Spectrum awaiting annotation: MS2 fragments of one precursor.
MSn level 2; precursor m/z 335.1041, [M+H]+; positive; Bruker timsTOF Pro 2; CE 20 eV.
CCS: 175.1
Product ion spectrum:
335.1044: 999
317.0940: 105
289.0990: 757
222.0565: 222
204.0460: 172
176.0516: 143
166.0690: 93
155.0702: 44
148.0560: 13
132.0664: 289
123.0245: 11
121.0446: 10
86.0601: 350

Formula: C16H15FN2O5
Groups: carboxylic acid, amide, benzene ring, morpholine, aryl fluoride
Smiles: O=C(O)C1COCCN1C(=O)Cc1coc(-c2ccc(F)cc2)n1
Name: 4-{2-[2-(4-fluorophenyl)-1,3-oxazol-4-yl]acetyl}morpholine-3-carboxylic acid
